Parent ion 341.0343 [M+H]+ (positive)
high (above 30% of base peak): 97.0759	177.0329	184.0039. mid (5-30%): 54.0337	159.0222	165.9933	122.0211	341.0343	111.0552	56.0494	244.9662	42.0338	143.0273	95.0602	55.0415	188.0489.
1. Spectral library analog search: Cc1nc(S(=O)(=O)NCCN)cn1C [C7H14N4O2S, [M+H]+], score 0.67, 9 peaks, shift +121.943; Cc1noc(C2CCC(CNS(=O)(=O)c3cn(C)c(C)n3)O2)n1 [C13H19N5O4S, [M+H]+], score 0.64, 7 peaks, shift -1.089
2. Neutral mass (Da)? 340.0276
3. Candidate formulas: C15H14ClO5P (+0.8 ppm), C10H11F3N4O2S2 (-1.6 ppm), C13H15Cl2FO5 (-3.0 ppm), C11H16O8S2 (-4.8 ppm); 66 CHNOPSFCl formulas within 5 ppm
4. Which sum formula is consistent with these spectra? C10H11F3N4O2S2
5. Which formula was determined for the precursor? C10H12F3N4O2S2+
6. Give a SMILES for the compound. Cc1cnn(C)c1S(=O)(=O)NCc1nc(C(F)(F)F)cs1
7. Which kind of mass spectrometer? Orbitrap ID-X, MSn scans merged into one pseudo-MS2
8. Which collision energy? merged NCE 20/30/40/60
